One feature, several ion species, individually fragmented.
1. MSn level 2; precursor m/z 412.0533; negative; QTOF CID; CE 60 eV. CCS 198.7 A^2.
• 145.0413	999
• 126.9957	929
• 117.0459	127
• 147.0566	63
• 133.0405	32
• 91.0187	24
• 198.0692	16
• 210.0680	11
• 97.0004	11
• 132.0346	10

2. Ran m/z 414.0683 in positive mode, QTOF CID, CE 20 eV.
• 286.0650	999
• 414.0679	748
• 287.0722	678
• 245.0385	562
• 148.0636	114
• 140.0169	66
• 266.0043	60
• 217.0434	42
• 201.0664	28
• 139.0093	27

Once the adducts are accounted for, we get 413.0606 from 412.0533 as [M-H]-, 413.0610 from 414.0683 as [M+H]+.
{"formula": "C20H16ClN3O3S", "fragments": "from the [M+H]+ precursor, 286.0650 C14H12N3O2S+; 266.0043 C12H9ClNO2S+; 217.0434 C11H9N2OS+; 140.0169 C6H6NOS+", "smiles": "Cc1nc(COc2ccc(Cl)cc2)sc1C(=O)N1CC(=O)Nc2ccccc21"}
